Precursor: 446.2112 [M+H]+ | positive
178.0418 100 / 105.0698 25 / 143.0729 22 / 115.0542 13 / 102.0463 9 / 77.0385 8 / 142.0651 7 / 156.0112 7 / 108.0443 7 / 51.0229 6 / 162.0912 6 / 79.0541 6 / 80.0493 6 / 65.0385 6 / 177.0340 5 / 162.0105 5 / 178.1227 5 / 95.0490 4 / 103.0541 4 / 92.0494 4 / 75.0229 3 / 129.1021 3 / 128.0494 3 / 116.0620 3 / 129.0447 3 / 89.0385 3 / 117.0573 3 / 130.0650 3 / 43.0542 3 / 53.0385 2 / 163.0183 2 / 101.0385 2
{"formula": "C23H31N3O4S", "precursor_ion": "C23H32N3O4S+", "fragments": "143.0729 C10H9N+; 115.0542 C9H7+; 105.0698 C8H9+; 102.0463 C8H6+; 77.0385 C6H5+", "smiles": "CC(C)C(=O)Nc1ccc(S(=O)(=O)NCCCN2CCOC(c3ccccc3)C2)cc1", "instrument": "Orbitrap ID-X, MSn scans merged into one pseudo-MS2", "collision_energy": "stepped or merged NCE 20/30/40/45/60"}
